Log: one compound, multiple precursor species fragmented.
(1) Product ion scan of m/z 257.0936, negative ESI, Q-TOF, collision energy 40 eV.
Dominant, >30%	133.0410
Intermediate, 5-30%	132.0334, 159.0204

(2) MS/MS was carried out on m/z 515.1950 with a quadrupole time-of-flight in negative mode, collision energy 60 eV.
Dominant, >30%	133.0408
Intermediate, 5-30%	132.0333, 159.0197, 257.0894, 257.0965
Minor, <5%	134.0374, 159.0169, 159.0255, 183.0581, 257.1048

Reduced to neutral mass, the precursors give 258.1009 from 257.0936 as [M-H]-, 258.1011 from 515.1950 as [2M-H]-.
Question: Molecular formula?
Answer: C14H14N2O3
Question: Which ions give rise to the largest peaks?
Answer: from the [2M-H]- precursor, 159.0197 C8H3N2O2-, 133.0408 C7H5N2O-, 132.0333 C7H4N2O-
Question: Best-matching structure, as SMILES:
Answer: N#Cc1ccc(O)c(NC(=O)C2CC3CCC2O3)c1
Question: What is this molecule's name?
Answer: N-(5-cyano-2-hydroxyphenyl)-7-oxabicyclo[2.2.1]heptane-2-carboxamide
